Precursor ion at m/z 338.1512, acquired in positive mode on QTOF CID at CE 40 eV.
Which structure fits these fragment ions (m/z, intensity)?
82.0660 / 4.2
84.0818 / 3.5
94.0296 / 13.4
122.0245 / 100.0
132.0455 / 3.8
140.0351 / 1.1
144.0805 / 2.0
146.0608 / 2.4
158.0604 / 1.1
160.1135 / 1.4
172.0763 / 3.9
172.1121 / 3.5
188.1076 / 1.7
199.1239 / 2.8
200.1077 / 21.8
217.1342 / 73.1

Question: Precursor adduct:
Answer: [M+H]+
Question: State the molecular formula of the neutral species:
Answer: C19H19N3O3
Question: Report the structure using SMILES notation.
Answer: O=C1Nc2ccccc2C1C1CCN(C(=O)c2cccnc2O)CC1
